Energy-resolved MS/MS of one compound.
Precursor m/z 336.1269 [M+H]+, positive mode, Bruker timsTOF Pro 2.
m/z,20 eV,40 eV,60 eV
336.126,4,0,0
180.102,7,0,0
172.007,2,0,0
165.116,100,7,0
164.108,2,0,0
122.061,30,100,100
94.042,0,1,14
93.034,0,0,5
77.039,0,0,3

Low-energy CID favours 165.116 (C10H15NO+), whereas high-energy CID favours 122.061 (C7H8NO+).
Fragments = 165.116 C10H15NO+; 122.061 C7H8NO+; 94.042 C6H6O+
Formula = C17H21NO4S
Smiles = COc1ccccc1S(=O)(=O)N(CC(C)C)c1cccc(O)c1
